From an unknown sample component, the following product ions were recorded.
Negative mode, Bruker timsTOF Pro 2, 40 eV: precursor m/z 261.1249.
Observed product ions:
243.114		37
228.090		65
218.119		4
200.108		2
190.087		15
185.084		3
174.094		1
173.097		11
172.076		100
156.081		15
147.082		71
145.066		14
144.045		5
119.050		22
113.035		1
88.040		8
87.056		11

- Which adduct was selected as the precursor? [M-H]-
- Anyone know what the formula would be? C14H18N2O3
- 2D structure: CC(NC(=O)c1cc2c(cc1O)CCCC2)C(N)=O
